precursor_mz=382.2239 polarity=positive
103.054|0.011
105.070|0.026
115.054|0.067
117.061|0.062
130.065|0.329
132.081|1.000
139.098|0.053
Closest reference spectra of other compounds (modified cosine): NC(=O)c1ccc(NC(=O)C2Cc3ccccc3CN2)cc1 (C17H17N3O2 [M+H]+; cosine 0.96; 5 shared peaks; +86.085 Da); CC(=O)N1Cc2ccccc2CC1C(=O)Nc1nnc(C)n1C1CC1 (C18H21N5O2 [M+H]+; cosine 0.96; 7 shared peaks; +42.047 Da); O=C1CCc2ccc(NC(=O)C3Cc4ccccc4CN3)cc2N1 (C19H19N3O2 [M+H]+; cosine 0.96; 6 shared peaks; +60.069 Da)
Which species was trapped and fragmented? [M+H]+
Which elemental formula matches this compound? C21H27N5O2
Assign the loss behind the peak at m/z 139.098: C15H17NO2
Functional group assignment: amide; benzene ring
Translate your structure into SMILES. Cc1nnc(NC(=O)C2Cc3ccccc3CN2C(=O)CC(C)C)n1C1CC1
MS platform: Bruker timsTOF Pro 2
Collision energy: 60 eV
CCS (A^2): 193.9
